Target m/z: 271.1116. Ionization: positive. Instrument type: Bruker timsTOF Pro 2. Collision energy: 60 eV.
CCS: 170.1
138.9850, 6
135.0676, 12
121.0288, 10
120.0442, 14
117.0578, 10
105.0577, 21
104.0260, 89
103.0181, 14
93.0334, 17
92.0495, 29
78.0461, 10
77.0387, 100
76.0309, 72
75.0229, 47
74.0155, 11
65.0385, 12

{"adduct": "[M+H]+", "formula": "C12H18N2O3S", "precursor_ion": "C12H19N2O3S+", "rdbe": "5", "smiles": "CNC(=O)c1ccc(S(=O)(=O)NCC(C)C)cc1", "name": "N-methyl-4-[(2-methylpropyl)sulfamoyl]benzamide"}
